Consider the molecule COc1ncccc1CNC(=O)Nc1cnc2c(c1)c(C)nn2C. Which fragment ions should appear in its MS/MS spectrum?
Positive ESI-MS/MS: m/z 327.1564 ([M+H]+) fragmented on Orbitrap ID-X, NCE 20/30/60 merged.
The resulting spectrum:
m/z 327.1566 intensité 0.337
m/z 189.0771 intensité 1.000
m/z 174.0540 intensité 0.061
m/z 148.0506 intensité 0.121
m/z 139.0864 intensité 0.078
m/z 137.0347 intensité 0.109
m/z 122.0598 intensité 0.254
m/z 110.0600 intensité 0.194
